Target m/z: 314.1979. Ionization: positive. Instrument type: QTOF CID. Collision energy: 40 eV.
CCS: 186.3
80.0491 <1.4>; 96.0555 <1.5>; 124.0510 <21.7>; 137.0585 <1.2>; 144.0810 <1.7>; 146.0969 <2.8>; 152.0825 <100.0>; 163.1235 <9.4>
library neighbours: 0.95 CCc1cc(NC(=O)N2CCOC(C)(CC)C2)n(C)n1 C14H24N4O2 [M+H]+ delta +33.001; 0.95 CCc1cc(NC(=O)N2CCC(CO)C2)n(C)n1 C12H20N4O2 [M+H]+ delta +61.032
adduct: [M+H]+
candidate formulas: C17H23N5O (+1.2 ppm), C15H28N3O2P (-4.1 ppm), C16H28ClN3O (-4.7 ppm), C11H25F2N5O3 (-6.1 ppm); 18 CHNOPSFCl formulas within 10 ppm
formula: C17H23N5O
fragments: 163.1235 C10H15N2+; 152.0825 C7H10N3O+; 124.0510 C5H6N3O+
smiles: CCc1cc(NC(=O)N2CCC(c3ccncc3)CC2)n(C)n1
